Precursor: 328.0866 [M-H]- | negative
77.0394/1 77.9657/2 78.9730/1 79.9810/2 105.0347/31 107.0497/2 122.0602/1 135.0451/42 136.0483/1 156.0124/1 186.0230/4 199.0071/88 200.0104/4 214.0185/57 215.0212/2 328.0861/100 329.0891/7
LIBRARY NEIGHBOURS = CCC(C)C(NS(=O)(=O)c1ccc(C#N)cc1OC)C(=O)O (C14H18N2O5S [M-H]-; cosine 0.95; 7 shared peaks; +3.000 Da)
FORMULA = C14H19NO6S
SMILES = CCC(C)C(NS(=O)(=O)c1cc2c(cc1C)OCO2)C(=O)O
INSTRUMENT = Bruker timsTOF Pro 2
COLLISION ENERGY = stepped 20/40/60 eV
CCS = 235.3
